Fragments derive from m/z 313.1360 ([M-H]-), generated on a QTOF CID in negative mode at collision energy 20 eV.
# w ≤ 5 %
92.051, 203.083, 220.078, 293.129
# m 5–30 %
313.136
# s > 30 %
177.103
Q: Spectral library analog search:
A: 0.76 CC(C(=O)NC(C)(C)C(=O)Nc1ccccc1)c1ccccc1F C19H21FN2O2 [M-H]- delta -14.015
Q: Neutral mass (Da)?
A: 314.1431
Q: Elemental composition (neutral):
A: C18H19FN2O2
Q: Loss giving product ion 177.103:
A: C8H5FO
Q: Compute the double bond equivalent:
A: 10
Q: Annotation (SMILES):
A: CC(C)(NC(=O)Cc1ccccc1F)C(=O)Nc1ccccc1
